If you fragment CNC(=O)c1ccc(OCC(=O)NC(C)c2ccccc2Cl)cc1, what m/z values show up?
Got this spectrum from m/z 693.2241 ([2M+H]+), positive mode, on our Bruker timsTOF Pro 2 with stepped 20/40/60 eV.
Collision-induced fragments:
103.053 3 (C8H7+), 107.049 4 (C7H7O+), 139.031 40 (C8H8Cl+), 152.072 6 (C8H10NO2+), 164.072 15 (C9H10NO2+), 178.052 8 (C9H8NO3+), 209.093 79 (C10H13N2O3+), 347.116 100 (C18H20ClN2O3+)
Collision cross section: 246.5
